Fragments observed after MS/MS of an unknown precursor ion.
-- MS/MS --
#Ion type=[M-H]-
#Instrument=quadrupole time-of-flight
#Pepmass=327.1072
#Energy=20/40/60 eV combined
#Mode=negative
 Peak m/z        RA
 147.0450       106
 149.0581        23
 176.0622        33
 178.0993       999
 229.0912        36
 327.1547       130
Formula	C14H15F3N4O2
Smiles	Cc1nc(C(=O)NC(CCO)C(F)F)nn1-c1ccc(F)cc1
Name	N-(1,1-difluoro-4-hydroxybutan-2-yl)-1-(4-fluorophenyl)-5-methyl-1H-1,2,4-triazole-3-carboxamide
